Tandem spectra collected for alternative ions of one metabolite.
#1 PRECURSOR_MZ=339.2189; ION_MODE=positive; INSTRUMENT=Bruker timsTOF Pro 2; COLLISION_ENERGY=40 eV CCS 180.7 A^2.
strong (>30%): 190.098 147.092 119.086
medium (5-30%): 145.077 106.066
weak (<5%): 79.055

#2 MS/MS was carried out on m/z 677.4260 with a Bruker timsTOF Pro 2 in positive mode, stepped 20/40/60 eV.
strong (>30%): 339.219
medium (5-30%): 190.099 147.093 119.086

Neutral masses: 338.2116 from 339.2189 as [M+H]+, 338.2094 from 677.4260 as [2M+H]+.
1. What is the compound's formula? C20H26N4O
2. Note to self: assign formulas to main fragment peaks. from the [M+H]+ precursor, 190.098 C10H12N3O+, 147.092 C9H11N2+, 145.077 C9H9N2+, 119.086 C9H11+, 106.066 C7H8N+
3. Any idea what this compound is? 3-[(2,6-dimethylphenyl)methyl]-3-methyl-1-(2-methyl-5,6,7,8-tetrahydroquinazolin-5-yl)urea
4. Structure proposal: Cc1ncc2c(n1)CCCC2NC(=O)N(C)Cc1c(C)cccc1C
